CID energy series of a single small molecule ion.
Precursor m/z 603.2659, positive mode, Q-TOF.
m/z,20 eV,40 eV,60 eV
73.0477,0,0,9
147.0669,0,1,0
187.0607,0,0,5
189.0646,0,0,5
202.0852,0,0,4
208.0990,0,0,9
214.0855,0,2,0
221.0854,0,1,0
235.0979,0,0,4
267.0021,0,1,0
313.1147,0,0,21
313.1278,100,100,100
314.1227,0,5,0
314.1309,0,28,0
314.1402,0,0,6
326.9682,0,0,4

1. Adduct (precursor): [2M+Na]+
2. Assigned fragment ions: 313.1278 C14H18N4NaO3+
3. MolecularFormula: C14H18N4O3
4. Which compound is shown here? 1-(5-methylfuran-2-carbonyl)-3-[(1H-1,2,3-triazol-1-yl)methyl]piperidin-3-ol
5. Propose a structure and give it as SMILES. Cc1ccc(C(=O)N2CCCC(O)(Cn3ccnn3)C2)o1
